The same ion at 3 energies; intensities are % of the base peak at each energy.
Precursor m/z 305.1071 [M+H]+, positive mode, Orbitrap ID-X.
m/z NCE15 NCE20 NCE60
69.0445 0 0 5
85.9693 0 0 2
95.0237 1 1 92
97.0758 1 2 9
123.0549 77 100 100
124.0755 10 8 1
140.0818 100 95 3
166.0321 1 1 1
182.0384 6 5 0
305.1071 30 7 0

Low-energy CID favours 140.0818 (C6H10N3O+), whereas high-energy CID favours 123.0549 (C6H7N2O+).
Peak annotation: 140.0818 C6H10N3O+; 123.0549 C6H7N2O+; 95.0237 C4H3N2O+
Which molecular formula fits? C14H16N4O2S
Which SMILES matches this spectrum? c1nn(CC)cc1C(=O)NC(=S)Nc1cccc(OC)c1
